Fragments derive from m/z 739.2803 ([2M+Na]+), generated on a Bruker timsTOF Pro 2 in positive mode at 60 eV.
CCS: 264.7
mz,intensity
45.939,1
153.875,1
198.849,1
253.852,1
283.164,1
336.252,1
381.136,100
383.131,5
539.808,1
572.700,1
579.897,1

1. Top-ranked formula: C20H23ClN2O2
2. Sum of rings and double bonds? 10
